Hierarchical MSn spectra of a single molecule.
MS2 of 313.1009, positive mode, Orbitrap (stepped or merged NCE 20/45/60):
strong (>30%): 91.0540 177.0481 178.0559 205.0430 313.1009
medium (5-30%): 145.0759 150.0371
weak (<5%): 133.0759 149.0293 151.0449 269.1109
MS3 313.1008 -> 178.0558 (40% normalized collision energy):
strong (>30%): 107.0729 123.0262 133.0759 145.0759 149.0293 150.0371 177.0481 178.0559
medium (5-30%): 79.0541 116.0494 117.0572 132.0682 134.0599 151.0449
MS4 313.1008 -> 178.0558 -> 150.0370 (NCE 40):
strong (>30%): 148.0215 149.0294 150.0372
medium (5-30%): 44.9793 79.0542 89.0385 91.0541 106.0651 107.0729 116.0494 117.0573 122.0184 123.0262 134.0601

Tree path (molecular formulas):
C17H17N2O2S+ -(C8H7O2)-> C9H10N2S+ -(CH2N)-> C8H8NS+
Q: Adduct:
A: [M+H]+
Q: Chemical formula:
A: C17H16N2O2S
Q: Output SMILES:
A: c1(COC(=O)c2sc3nc(C)cc(C)c3c2N)ccccc1
